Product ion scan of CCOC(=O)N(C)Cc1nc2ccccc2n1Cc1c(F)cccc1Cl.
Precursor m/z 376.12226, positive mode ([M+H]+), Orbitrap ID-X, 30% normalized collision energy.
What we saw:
mz,intensity
143.00558,20
237.08212,20
238.08975,45
273.05878,100
304.10053,4
330.08029,6
333.07944,8
376.12161,40
